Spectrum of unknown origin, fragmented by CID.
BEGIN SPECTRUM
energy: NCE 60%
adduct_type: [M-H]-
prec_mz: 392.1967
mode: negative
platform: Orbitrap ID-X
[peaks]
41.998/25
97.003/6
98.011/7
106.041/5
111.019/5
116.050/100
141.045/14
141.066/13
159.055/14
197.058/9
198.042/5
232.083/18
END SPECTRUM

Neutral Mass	393.2052
Fragments	232.083 C12H12N2O3-, 198.042 C11H6N2O2-, 197.058 C11H7N3O-, 159.055 C9H7N2O-, 141.066 C6H9N2O2-, 141.045 C9H5N2-, 116.050 C8H6N-, 41.998 CNO-
Formula	C23H27N3O3
Rdbe	12
Smiles	COc1ccc(CCNC(=O)C(NC(=O)c2cc3ccccc3[nH]2)C(C)C)cc1
Name	EiM08-08651
